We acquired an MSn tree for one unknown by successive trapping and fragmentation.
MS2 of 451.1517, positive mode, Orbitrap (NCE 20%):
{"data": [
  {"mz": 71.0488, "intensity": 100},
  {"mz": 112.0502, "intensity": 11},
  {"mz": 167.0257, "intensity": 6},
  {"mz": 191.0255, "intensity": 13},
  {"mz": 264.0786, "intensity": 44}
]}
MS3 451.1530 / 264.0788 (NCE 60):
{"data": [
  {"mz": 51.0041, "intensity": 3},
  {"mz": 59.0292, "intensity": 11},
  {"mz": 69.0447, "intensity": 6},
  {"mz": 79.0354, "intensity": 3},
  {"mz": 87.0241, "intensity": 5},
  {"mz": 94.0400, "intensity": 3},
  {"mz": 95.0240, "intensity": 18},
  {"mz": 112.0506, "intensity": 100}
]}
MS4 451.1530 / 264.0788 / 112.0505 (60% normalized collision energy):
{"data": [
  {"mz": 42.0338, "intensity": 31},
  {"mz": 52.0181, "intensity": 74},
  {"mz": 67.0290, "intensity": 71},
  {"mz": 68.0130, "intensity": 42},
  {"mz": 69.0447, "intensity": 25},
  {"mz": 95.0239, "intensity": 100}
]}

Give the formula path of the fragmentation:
C23H28ClO7+, minus C6H16ClO4 gives C17H12O3+
1. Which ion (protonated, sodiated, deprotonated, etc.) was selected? [M+H]+
2. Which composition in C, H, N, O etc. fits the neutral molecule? C23H27ClO7
3. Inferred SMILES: OCC1OC(c2ccc(Cl)c(Cc3ccc(OC4CCOC4)cc3)c2)C(O)C(O)C1O
4. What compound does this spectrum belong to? Empagliflozin
